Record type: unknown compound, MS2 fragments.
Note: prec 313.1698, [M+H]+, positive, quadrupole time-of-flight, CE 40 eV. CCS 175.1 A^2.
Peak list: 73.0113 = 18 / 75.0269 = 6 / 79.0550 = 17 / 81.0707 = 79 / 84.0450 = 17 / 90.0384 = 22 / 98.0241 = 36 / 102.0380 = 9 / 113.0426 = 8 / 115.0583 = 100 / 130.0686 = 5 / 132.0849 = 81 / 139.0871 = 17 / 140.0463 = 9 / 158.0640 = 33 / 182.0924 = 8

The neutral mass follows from [M+H]+ as 313.1698 - 1.0073 = 312.1625 Da.
10 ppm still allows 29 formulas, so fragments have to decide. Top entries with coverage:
C14H24N4O2S +1.7 ppm, 75%
C11H25FN4O3S -2.0 ppm, 58%
C12H29N2O3PS -3.6 ppm, 62%
C12H23F3N4S +9.5 ppm, 51%
C9H22F2N8S -9.9 ppm, 51%
The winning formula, C14H24N4O2S, shows a +1.7 ppm deviation and RDBE 5.
Interpreting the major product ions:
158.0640 C7H12NOS+, loss of C7H13N3O
132.0849 C6H14NS+, loss of C8H11N3O2
115.0583 C6H11S+, loss of C8H14N4O2
90.0384 C3H8NS+, loss of C11H17N3O2
81.0707 C6H9+, loss of C8H16N4O2S
Structural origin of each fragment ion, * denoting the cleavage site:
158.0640 *C(=O)N1CC(C)SC(C)C1
132.0849 *N1CC(C)SC(C)C1
115.0583 *CC(C)SC(C)C*
With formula C14H24N4O2S, the structure that explains the spectrum is CC1CN(C(=O)NCCc2nc(C(C)C)no2)CC(C)S1.
